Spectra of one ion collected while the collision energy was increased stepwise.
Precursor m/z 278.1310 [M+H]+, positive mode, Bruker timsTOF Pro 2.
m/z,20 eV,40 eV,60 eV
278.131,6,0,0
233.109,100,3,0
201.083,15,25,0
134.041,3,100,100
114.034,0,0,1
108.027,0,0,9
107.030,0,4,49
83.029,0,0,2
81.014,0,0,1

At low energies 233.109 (C13H14FN2O+) dominates the spectrum; 134.041 (C8H5FN+) does so at high energies.
- Which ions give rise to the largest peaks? 233.109 C13H14FN2O+, 201.083 C12H10FN2+, 134.041 C8H5FN+, 107.030 C7H4F+
- Which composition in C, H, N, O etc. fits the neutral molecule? C14H16FN3O2
- Compound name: (2S,4S)-1-[(4-cyano-2-fluorophenyl)methyl]-4-methoxypyrrolidine-2-carboxamide
- Propose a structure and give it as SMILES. COC1CC(C(N)=O)N(Cc2ccc(C#N)cc2F)C1
